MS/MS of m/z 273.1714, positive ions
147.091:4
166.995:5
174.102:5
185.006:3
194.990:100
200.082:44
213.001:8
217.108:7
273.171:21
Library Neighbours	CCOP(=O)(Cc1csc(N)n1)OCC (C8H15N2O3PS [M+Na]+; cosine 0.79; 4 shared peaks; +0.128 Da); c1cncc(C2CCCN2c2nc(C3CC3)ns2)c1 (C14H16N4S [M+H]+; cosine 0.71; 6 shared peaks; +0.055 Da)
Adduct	[M+H]+
Candidate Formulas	C7H22ClFN8 (+0.5 ppm), C15H20N4O (+1.5 ppm), C13H25N2O2P (-4.6 ppm); 5 CHNOPSFCl formulas within 5 ppm
Formula	C15H20N4O
Groups	urea; benzene ring; pyrazole
Smiles	Cn1cc(NC(=O)NC(C)(C)C)c(-c2ccccc2)n1
Instrument	Orbitrap ID-X
Collision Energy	20% (normalized)
